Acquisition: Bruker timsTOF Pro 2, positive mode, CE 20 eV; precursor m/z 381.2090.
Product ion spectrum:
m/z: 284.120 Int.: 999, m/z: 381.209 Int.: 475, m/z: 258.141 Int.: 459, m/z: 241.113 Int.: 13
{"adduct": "[M+H]+", "formula": "C22H25FN4O", "rdbe": "12", "smiles": "O=C(NC1CC=CCC1)N1CCC(c2nccc(-c3ccc(F)cc3)n2)CC1"}
